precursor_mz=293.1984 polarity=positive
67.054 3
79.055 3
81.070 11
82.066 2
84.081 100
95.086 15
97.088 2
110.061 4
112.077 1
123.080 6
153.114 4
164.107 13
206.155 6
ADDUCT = [M+H]+
NEUTRAL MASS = 292.1899
FORMULA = C15H24N4O2
FRAGMENTS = 164.107 C10H14NO+, 95.086 C7H11+, 84.081 C5H10N+
DIAGNOSTIC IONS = 84.081 = tetrahydropyridinium (piperidine type)
SMILES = O=C(CC1CCCCC1O)N1CCCC(n2ccnn2)C1
INSTRUMENT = Bruker timsTOF Pro 2
COLLISION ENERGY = 40 eV
CCS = 164.5
